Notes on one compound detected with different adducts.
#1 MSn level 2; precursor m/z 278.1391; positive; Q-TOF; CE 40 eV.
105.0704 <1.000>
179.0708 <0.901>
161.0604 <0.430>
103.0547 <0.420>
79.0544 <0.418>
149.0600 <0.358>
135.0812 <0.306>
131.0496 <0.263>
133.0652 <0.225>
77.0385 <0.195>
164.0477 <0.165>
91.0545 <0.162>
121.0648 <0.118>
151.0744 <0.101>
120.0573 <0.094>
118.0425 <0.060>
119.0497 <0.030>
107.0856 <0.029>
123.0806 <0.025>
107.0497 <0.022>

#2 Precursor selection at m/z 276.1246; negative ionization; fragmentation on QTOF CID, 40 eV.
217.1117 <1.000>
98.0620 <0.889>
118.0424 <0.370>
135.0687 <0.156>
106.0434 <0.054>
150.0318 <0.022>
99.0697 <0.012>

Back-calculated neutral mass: 277.1318 from 278.1391 as [M+H]+, 277.1319 from 276.1246 as [M-H]-.
{"formula": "C15H19NO4", "fragments": "from the [M-H]- precursor, 217.1117 C13H15NO2-, 135.0687 C8H9NO-, 118.0424 C8H6O-, 106.0434 C7H6O-, 98.0620 C5H8NO-", "smiles": "COc1cc(C(=O)O)ccc1CCNC(=O)C1CCC1"}
